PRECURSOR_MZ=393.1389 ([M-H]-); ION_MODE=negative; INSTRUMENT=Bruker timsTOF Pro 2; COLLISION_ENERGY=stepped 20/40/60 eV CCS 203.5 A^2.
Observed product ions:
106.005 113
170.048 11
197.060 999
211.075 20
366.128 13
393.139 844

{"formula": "C21H22N4O2S", "smiles": "Cc1ccc(-c2nc(C#N)c(NCC(c3cccs3)N3CCOCC3)o2)cc1"}
